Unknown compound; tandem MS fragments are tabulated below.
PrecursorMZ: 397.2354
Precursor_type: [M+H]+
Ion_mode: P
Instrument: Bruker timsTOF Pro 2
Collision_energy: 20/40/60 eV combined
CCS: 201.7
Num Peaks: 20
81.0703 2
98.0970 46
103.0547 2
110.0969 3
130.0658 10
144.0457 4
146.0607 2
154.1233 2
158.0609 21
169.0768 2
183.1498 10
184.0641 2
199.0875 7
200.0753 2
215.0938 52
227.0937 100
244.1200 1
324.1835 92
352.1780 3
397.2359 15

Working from [M+H]+: M = 397.2354 - 1.0073 = 396.2281 Da.
With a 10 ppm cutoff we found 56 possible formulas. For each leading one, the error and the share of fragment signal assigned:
C21H28N6O2 +1.9 ppm, 99%
C17H33FN2O7 +2.4 ppm, 86%
C21H36N2OS2 +3.1 ppm, 90%
C16H29ClN10 +4.1 ppm, 96%
C14H33FN8S2 +7.0 ppm, 86%
Top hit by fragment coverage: C21H28N6O2 [+1.9 ppm, RDBE 11]
Interpretation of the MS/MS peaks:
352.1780 C19H22N5O2+, loss of dimethylamine or ethylamine (C2H7N)
324.1835 C18H22N5O+, loss of C3H7NO
227.0937 C12H11N4O+, loss of C9H18N2O
215.0938 C11H11N4O+, loss of C10H18N2O
183.1498 C10H19N2O+, loss of C11H10N4O
98.0970 C6H12N+, loss of C15H17N5O2
The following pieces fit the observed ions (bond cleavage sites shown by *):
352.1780 *C(=O)C1(NCc2nnc3n(C)c(=O)c4cc(C)ccc4n23)CCCCC1
324.1835 *C1(NCc2nnc3n(C)c(=O)c4cc(C)ccc4n23)CCCCC1
227.0937 *Cc1nnc2n(C)c(=O)c3cc(C)ccc3n12
215.0938 *c1nnc2n(C)c(=O)c3cc(C)ccc3n12
Our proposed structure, CCNC(=O)C1(NCc2nnc3n(C)c(=O)c4cc(C)ccc4n23)CCCCC1, matches the formula C21H28N6O2.
